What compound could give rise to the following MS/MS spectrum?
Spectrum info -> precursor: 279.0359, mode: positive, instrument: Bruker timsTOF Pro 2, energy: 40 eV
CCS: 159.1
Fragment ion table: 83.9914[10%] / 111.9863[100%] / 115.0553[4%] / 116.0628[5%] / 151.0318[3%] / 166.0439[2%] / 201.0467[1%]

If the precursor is [M+H]+, then M = 279.0359 - 1.0073 = 278.0286 Da.
Formula: C13H11ClN2OS, +2.0 ppm, RDBE 9 (one of 55 candidates at 10 ppm).
Explained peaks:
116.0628 C9H8+, loss of C4H4ClN2OS
115.0553 C9H7+, loss of C4H5ClN2OS
111.9863 C4H2NOS+, loss of C9H10ClN
83.9914 C3H2NS+, loss of C10H10ClNO
Record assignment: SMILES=O=C(c1cscn1)N1CCc2ccc(Cl)cc2C1; formula=C13H11ClN2OS
